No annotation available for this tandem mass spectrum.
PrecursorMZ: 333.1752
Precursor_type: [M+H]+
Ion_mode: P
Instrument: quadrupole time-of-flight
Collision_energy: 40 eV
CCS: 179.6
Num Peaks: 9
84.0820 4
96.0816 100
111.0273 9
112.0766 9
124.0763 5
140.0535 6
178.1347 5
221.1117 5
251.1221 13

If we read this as [M+H]+, the neutral should be 333.1752 - 1.0073 = 332.1679 Da.
Formula: C17H24N4OS, +2.5 ppm, RDBE 8 (one of 36 candidates at 10 ppm).
Can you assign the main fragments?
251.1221 C13H19N2OS+, loss of C4H6N2
221.1117 C12H17N2S+, loss of C5H8N2O
178.1347 C10H16N3+, loss of C7H9NOS
140.0535 C7H10NS+, loss of C10H15N3O
124.0763 C7H10NO+, loss of C10H15N3S
112.0766 C6H10NO+, loss of C11H15N3S
111.0273 C6H7S+, loss of C11H18N4O
96.0816 C6H10N+, loss of C11H15N3OS
84.0820 C5H10N+, loss of C12H15N3OS
The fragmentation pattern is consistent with Cc1cnn(CC2CCCN2CC(=O)NCCc2ccsc2)c1, formula C17H24N4OS.
